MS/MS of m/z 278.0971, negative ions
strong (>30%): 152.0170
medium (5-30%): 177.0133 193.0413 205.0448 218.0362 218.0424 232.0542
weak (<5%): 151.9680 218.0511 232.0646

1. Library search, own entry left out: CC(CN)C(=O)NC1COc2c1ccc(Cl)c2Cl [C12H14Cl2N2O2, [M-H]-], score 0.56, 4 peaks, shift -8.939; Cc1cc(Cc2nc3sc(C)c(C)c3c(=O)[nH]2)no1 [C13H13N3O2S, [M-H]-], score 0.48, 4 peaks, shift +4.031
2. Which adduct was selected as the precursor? [M-H]-
3. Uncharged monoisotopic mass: 279.1041
4. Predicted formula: C13H17N3O2S
5. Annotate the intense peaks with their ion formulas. 232.0542 C11H10N3OS-, 218.0511 C11H10N2OS-, 205.0448 C10H9N2OS-, 177.0133 C8H5N2OS-
6. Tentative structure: Cc1sc2nc(CN3CCOCC3)[nH]c(=O)c2c1C
7. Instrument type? Bruker timsTOF Pro 2
8. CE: 60 eV
9. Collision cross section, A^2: 168.7
